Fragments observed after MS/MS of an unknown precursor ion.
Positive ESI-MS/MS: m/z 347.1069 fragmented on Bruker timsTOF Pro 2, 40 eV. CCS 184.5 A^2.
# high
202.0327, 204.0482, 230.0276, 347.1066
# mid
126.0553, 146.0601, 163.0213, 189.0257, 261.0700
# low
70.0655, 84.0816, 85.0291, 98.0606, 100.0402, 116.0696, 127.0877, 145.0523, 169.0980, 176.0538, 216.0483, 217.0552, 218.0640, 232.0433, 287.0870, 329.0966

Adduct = [M+H]+
Formula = C17H18N2O4S
Smiles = O1CCc2cc(-c3ncc(C(=O)N(C)C4COCC4O)s3)ccc21
Name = 2-(2,3-dihydro-1-benzofuran-5-yl)-N-[(3R,4S)-4-hydroxyoxolan-3-yl]-N-methyl-1,3-thiazole-5-carboxamide
